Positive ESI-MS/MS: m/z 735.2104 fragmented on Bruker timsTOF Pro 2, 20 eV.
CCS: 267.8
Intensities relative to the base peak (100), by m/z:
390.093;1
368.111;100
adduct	[2M+H]+
formula	C16H21N3O3S2
precursor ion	C32H43N6O6S4+
